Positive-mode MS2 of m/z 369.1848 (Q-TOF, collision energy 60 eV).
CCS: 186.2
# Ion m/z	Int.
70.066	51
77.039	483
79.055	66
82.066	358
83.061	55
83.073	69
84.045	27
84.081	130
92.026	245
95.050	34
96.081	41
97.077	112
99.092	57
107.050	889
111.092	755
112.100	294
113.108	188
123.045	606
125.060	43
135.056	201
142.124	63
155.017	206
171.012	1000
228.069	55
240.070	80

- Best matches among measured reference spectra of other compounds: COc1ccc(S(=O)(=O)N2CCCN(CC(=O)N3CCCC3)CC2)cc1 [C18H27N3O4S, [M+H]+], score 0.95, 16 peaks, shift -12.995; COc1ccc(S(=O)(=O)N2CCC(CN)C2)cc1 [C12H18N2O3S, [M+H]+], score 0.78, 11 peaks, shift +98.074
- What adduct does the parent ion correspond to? [M+H]+
- Provide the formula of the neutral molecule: C18H28N2O4S
- Fragmentation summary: 171.012 C7H7O3S+; 111.092 C6H11N2+; 107.050 C7H7O+; 82.066 C5H8N+; 77.039 C6H5+
- Any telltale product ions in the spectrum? 77.039 = phenyl
- Groups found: alcohol, methoxy, tertiary amine, sulfonamide, benzene ring
- Top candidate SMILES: COc1ccc(S(=O)(=O)N2CCCN(CCC3(O)CCC3)CC2)cc1
